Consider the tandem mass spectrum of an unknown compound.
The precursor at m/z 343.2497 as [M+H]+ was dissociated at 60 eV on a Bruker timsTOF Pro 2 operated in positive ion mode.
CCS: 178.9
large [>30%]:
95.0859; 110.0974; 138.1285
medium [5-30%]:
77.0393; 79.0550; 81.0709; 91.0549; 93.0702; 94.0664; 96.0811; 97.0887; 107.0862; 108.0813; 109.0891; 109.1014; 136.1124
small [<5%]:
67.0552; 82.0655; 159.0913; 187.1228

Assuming [M+H]+, what neutral mass results? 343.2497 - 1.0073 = 342.2424 Da.
Accurate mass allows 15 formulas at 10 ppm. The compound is C20H30N4O (+1.3 ppm, 8 rings plus double bonds).
Fragments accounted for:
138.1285 C9H16N+, loss of C11H15N3O
136.1124 C9H14N+, loss of C11H17N3O
110.0974 C7H12N+, loss of C13H19N3O
109.1014 C8H13+, loss of C12H18N4O
96.0811 C6H10N+, loss of C14H21N3O
95.0859 C7H11+, loss of C13H20N4O
93.0702 C7H9+, loss of C13H22N4O
81.0709 C6H9+, loss of C14H22N4O
79.0550 C6H7+, loss of C14H24N4O
Substructures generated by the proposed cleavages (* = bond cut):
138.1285 *C1CCN(C)C2CCCC12
136.1124 *C1CCN(C)C2CCCC12
110.0974 *CN(C)C1CCCC1*
96.0811 *C1CCCC1N(*)C
Correct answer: CN1CCC(Nc2ccc3c(c2)CN(CC(N)=O)CC3)C2CCCC21 with formula C20H30N4O
